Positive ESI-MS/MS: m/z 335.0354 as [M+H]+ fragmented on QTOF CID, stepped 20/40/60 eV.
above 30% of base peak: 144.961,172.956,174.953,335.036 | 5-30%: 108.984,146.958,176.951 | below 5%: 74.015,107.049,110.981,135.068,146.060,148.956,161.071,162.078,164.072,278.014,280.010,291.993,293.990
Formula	C16H12Cl2N2O2
Groups	amide, lactam, benzene ring, aryl chloride
Smiles	CN1Cc2ccc(NC(=O)c3ccc(Cl)cc3Cl)cc2C1=O
Name	2,4-dichloro-N-(2-methyl-3-oxo-2,3-dihydro-1H-isoindol-5-yl)benzamide
